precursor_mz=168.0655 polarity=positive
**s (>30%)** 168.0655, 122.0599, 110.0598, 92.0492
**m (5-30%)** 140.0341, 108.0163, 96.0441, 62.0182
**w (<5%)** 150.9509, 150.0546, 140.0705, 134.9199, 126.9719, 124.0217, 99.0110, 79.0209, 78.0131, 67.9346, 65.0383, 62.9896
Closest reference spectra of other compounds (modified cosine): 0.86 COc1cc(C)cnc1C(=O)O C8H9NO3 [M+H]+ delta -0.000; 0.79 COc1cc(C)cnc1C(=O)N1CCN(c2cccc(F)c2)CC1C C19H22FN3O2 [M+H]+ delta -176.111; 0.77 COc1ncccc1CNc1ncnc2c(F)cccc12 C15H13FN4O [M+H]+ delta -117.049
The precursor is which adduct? [M+H]+
Molecule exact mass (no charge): 167.0582
Proposed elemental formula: C8H9NO3
Predicted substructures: carboxylic acid
Suggested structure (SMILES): c1oc(CC2CC2)nc1C(=O)O
Instrument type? Orbitrap ID-X
Energy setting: NCE 30
